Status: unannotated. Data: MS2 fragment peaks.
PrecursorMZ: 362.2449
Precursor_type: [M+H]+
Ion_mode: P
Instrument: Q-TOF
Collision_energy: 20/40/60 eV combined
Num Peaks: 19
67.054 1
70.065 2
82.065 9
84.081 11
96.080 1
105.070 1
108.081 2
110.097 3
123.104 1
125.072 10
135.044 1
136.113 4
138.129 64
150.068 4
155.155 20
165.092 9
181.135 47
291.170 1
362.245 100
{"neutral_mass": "361.2365", "precursor_ion": "C20H32N3O3+", "diagnostic_ions": "84.081 = tetrahydropyridinium (piperidine type)", "formula": "C20H31N3O3", "rdbe": "7", "smiles": "C=C(C)CN1CCC(NC(=O)NCCc2ccc(OC)c(OC)c2)CC1"}
